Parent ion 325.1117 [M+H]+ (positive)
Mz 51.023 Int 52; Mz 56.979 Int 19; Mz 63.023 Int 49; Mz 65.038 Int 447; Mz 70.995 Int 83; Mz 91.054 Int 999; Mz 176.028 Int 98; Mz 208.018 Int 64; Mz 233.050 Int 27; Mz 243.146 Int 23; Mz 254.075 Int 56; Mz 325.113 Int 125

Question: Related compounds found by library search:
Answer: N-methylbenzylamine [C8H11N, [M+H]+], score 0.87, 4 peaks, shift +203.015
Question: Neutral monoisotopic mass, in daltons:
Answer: 324.1045
Question: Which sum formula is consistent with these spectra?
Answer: C17H16N4OS
Question: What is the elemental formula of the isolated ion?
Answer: C17H17N4OS+
Question: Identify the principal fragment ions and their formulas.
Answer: 91.054 C7H7+
Question: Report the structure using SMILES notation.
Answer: CCN(Cc1ccccc1)C(=O)c1csc(-c2cnccn2)n1
Question: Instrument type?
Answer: Orbitrap ID-X, MSn scans merged into one pseudo-MS2
Question: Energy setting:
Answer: stepped or merged NCE 15/20/30/40/60
